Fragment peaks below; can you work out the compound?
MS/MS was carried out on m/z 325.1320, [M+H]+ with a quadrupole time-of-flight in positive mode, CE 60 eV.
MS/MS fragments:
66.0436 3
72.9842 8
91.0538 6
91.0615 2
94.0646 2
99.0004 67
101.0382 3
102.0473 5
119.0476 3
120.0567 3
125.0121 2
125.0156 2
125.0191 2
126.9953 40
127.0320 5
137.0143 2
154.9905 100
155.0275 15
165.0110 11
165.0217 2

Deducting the [M+H]+ adduct from the precursor gives 325.1320 - 1.0073 = 324.1247 Da.
formula_candidates=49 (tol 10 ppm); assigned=C16H21ClN2O3; error=+2.0 ppm; rdbe=7
Here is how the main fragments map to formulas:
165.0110 C9H6ClO+, loss of C7H16N2O2
155.0275 C8H8ClO+, loss of C8H14N2O2
154.9905 C7H4ClO2+, loss of C9H18N2O
127.0320 C7H8Cl+, loss of C9H14N2O3
126.9953 C6H4ClO+, loss of C10H18N2O2
99.0004 C5H4Cl+, loss of C11H18N2O3
91.0538 C7H7+, loss of C9H15ClN2O3
Assign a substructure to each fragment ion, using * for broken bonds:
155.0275 *c1ccc(Cl)cc1OCC
154.9905 *Oc1cc(Cl)ccc1C(*)=O
126.9953 *Oc1cc(Cl)ccc1*
Formula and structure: C16H21ClN2O3; CCOc1cc(Cl)ccc1C(=O)N1CC2OCCN(C)C2C1
